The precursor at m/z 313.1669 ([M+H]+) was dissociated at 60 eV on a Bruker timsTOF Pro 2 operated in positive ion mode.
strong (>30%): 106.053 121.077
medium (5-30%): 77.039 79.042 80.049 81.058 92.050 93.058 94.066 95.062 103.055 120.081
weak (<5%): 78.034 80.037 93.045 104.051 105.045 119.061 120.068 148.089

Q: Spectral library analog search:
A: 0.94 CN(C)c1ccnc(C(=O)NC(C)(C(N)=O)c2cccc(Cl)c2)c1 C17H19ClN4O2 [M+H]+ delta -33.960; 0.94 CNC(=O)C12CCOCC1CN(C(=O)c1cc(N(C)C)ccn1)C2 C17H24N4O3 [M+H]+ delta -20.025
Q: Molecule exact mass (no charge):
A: 312.1586
Q: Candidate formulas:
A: C10H20N10S (+1.0 ppm), C8H22FN8O2P (+2.8 ppm), C17H20N4O2 (+3.2 ppm), C9H25ClN8S (-4.9 ppm); 31 CHNOPSFCl formulas within 10 ppm
Q: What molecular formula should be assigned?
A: C17H20N4O2
Q: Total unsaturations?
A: 10
Q: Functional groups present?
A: amide, benzene ring, pyridine
Q: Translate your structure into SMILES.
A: c1cc(N(C)C)cc(C(=O)NC(C)(C(N)=O)c2ccccc2)n1
Q: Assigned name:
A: 2-{[4-(dimethylamino)pyridin-2-yl]formamido}-2-phenylpropanamide
